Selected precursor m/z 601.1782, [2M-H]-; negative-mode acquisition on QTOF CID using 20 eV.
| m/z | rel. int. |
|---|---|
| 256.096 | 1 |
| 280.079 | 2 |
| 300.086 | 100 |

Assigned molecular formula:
C14H14F3NO3
Which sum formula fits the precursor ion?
C28H27F6N2O6-
Major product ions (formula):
300.086 C14H13F3NO3-
Please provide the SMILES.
C1(C(=O)Nc2cc(C(=O)O)ccc2F)CCC(F)(F)CC1
Library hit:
3-(4,4-difluorocyclohexaneamido)-4-fluorobenzoic acid
